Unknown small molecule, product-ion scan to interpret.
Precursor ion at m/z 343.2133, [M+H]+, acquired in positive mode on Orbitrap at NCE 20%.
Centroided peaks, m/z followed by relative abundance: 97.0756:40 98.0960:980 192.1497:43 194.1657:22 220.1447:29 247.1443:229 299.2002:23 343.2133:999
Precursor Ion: C19H27N4O2+
Formula: C19H26N4O2
Rdbe: 9
Smiles: c1cccc(OC)c1NC(=O)N1CCC(Cn2ccnc2CC)CC1
